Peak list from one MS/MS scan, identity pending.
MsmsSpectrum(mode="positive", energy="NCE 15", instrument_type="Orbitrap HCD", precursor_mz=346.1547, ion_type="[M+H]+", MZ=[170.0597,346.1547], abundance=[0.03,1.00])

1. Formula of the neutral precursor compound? C21H19N3O2
2. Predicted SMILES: Cc1ccnc2ccc(C(=O)N3Cc4ccccc4CC3C(N)=O)cc12
